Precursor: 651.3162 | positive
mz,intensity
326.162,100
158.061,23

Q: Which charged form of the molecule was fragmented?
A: [2M+H]+
Q: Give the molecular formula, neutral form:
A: C17H19N5O2
Q: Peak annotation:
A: 326.162 C17H20N5O2+, 158.061 C10H8NO+
Q: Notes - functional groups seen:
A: tertiary amine; benzene ring; pyridine; piperidine
Q: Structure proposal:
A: O=c1nc(C2CCCN(Cc3cc4ccccc4[nH]c3=O)C2)[nH][nH]1
Q: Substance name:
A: 3-{[3-(5-oxo-2,5-dihydro-1H-1,2,4-triazol-3-yl)piperidin-1-yl]methyl}-1,2-dihydroquinolin-2-one
Q: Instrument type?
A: Bruker timsTOF Pro 2
Q: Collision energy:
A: 20/40/60 eV combined
Q: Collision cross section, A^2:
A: 229.5
